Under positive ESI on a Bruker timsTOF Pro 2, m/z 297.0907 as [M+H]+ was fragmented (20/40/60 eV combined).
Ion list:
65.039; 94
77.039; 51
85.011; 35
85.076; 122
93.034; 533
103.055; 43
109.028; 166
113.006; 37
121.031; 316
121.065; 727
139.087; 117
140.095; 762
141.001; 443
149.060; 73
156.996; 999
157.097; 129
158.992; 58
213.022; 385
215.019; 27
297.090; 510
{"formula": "C13H16N2O4S", "smiles": "CC(C)c1noc(C(C)S(=O)(=O)c2ccc(O)cc2)n1", "name": "4-{1-[3-(propan-2-yl)-1,2,4-oxadiazol-5-yl]ethanesulfonyl}phenol"}
